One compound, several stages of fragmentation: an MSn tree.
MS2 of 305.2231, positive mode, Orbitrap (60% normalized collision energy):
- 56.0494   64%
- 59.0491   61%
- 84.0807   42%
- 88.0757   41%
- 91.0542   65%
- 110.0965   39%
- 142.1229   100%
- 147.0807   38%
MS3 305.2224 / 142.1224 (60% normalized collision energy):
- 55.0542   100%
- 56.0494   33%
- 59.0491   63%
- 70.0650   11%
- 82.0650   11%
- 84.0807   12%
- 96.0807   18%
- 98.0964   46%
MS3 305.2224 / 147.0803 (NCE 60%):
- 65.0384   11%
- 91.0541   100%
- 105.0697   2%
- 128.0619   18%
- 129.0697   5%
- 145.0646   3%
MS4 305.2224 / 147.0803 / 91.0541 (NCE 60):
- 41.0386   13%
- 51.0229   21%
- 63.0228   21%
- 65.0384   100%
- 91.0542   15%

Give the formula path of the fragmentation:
C18H29N2O2+, minus C10H13NO gives C8H16NO+
C18H29N2O2+, minus C8H18N2O gives C10H11O+, minus C3H4O gives C7H7+
Q: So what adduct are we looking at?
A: [M+H]+
Q: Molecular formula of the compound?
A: C18H28N2O2
Q: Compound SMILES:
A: COCCN1CCC(NC(=O)CCCc2ccccc2)CC1
